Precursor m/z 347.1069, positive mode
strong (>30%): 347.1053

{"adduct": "[M+H]+", "formula": "C18H14N6S", "instrument": "Orbitrap ID-X", "collision_energy": "NCE 20"}
